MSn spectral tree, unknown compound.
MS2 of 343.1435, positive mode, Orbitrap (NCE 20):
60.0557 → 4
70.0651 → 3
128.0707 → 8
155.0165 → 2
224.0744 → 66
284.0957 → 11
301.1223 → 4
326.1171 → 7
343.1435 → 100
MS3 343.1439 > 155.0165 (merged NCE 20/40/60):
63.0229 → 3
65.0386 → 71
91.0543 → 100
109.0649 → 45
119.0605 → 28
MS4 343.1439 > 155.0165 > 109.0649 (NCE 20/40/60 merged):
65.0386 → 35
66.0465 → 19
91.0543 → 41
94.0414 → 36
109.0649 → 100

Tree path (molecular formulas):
C14H23N4O4S+ -(C7H16N4O2)-> C7H7O2S+
ADDUCT	[M+H]+
FORMULA	C14H22N4O4S
CLASS	Amino acids, peptides, and analogues
NAME	Tame
SMILES	N(C(CCCN=C(N)N)C(=O)OC)S(=O)(=O)c1ccc(C)cc1
